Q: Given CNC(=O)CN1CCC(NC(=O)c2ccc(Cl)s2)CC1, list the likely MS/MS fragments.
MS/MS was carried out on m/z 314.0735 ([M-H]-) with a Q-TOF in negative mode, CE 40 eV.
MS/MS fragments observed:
# MAJOR, > 30 %
80.9798, 116.9577
# MODERATE, 5–30 %
139.0894
Collision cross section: 179.2
